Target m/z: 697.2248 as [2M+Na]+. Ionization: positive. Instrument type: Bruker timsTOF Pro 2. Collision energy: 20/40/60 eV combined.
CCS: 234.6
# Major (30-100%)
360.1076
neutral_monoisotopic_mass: 337.1175
Give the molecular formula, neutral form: C17H15N5O3
